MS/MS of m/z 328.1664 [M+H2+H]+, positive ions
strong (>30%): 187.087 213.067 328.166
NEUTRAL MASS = 325.1426
FORMULA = C18H19N3O3
GROUPS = amide, benzene ring, pyridine
NAME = 5-(5-acetyl-2,3,4,5-tetrahydro-1H-1,5-benzodiazepine-1-carbonyl)-1-methyl-1,2-dihydropyridin-2-one
SMILES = CC(=O)N1CCCN(C(=O)c2ccc(=O)n(C)c2)c2ccccc21
INSTRUMENT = Bruker timsTOF Pro 2
COLLISION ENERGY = 20 eV
CCS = 187.9
